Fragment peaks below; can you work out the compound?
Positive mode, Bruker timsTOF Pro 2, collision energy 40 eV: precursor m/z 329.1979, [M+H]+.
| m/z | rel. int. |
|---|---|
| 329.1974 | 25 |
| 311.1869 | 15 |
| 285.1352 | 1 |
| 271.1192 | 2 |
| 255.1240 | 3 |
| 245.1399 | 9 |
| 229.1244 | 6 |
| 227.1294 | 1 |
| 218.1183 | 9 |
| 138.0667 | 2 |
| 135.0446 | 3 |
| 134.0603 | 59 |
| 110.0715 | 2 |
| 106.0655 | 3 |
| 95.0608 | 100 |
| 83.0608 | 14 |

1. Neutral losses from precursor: H2O (water) to 311.1869
2. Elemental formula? C18H24N4O2
3. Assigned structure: Cc1cc(C(=O)NCc2cncn2C)ccc1NC(=O)CC(C)C
4. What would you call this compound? 3-methyl-N-[(1-methyl-1H-imidazol-5-yl)methyl]-4-(3-methylbutanamido)benzamide
